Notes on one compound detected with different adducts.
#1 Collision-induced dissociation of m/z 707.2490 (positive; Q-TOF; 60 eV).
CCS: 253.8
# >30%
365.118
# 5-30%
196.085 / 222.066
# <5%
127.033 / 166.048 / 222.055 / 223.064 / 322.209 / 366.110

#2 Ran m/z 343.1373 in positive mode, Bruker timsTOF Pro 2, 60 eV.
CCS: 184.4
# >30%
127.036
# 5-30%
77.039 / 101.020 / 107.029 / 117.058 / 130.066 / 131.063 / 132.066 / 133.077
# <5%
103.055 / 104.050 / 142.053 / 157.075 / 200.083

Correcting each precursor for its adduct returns 342.1299 from 707.2490 as [2M+Na]+, 342.1300 from 343.1373 as [M+H]+.
Formula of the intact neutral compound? C18H16F2N4O. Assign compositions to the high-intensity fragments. from the [M+H]+ precursor, 200.083 C11H10N3O+; 157.075 C10H9N2+; 127.036 C7H5F2+; 107.029 C7H4F+; 77.039 C6H5+. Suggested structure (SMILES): Cc1cc(NC(=O)NCc2ccc(F)cc2F)nn1-c1ccccc1. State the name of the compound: 1-[(2,4-difluorophenyl)methyl]-3-(5-methyl-1-phenyl-1H-pyrazol-3-yl)urea.
